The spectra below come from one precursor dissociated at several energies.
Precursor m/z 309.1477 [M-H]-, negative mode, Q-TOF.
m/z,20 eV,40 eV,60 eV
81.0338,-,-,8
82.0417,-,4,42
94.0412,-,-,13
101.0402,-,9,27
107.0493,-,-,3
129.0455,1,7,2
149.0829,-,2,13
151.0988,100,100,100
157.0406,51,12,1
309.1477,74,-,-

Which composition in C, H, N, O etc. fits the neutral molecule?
C16H18N6O
SMILES:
O=C(Cc1n[nH]c2ccccc12)N1CCCC(c2nnc[nH]2)C1
